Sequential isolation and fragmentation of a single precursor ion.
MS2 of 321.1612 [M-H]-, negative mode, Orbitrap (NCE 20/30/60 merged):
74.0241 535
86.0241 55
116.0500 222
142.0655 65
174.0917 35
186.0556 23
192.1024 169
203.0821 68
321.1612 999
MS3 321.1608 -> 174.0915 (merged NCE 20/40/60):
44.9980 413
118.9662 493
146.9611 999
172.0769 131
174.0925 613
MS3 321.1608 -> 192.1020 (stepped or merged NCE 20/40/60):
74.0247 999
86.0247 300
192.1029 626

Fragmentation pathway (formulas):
C20H21N2O2- -(C9H9NO)-> C11H12NO-
C20H21N2O2- -(C9H7N)-> C11H14NO2-
FORMULA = C20H22N2O2
SMILES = c1cccc2c(CC(NCC(C)c3ccccc3)C(=O)O)c[nH]c12
NAME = N-(2-phenylpropyl)tryptophan
